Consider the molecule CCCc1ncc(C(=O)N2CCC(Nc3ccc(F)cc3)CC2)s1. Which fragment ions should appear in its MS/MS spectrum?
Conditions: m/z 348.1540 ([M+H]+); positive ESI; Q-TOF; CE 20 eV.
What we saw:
+++ (above 30% of base peak): [154.0325 [C7H8NOS+] 237.1061 [C12H17N2OS+]]
++ (5-30%): [348.1545 [C18H23FN3OS+]]
+ (below 5%): [126.0375 [C6H8NS+]]
